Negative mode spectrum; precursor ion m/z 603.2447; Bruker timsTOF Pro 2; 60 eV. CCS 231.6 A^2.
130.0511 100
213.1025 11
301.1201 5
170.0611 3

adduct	[2M-H]-
formula	C16H18N2O4
fragments	301.1201 C16H17N2O4-; 213.1025 C13H13N2O-; 130.0511 C5H8NO3-
smiles	Cc1cccc2[nH]cc(CC(=O)N3CCOC(C(=O)O)C3)c12
name	4-[2-(4-methyl-1H-indol-3-yl)acetyl]morpholine-2-carboxylic acid
